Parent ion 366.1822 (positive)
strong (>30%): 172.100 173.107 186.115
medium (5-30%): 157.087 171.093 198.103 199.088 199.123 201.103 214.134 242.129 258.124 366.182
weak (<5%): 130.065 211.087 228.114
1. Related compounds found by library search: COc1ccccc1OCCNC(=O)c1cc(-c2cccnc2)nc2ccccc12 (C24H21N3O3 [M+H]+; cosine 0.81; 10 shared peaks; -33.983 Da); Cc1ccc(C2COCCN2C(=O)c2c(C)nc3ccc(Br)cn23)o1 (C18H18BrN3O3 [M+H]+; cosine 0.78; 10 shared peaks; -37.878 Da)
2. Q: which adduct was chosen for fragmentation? [M+H]+
3. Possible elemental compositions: C14H29ClN5O2P (+0.5 ppm), C10H26ClF2N7O3 (-1.2 ppm), C21H23N3O3 (+2.7 ppm); 53 CHNOPSFCl formulas within 10 ppm
4. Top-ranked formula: C21H23N3O3
5. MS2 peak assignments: 242.129 C14H16N3O+, 199.123 C13H15N2+, 186.115 C12H14N2+, 173.107 C11H13N2+, 172.100 C11H12N2+
6. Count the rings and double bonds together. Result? 12
7. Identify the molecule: N,N-dimethyl-4-[3-(5-methylfuran-2-yl)morpholine-4-carbonyl]quinolin-2-amine
8. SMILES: Cc1ccc(C2COCCN2C(=O)c2cc(N(C)C)nc3ccccc23)o1
9. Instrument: Bruker timsTOF Pro 2
10. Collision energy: 40 eV
11. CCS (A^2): 188.7
